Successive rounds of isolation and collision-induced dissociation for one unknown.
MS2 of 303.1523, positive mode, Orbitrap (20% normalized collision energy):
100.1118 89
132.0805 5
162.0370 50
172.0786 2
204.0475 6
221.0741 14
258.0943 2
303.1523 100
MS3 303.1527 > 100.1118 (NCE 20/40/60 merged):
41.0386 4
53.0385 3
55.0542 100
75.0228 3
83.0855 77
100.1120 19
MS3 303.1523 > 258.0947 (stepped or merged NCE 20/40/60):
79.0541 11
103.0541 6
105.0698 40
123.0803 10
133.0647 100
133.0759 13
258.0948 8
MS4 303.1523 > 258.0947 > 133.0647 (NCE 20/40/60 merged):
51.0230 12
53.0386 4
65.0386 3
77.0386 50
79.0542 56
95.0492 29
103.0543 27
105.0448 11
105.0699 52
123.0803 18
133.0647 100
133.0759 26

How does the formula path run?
C17H23N2OS+ -(C11H9NOS)-> C6H14N+
C17H23N2OS+ -(C2H7N)-> C15H16NOS+
Q: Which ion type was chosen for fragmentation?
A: [M+H]+
Q: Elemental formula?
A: C17H22N2OS
Q: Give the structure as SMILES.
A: C1(NC(=O)CSc2cn(C)c3ccccc23)CCCCC1
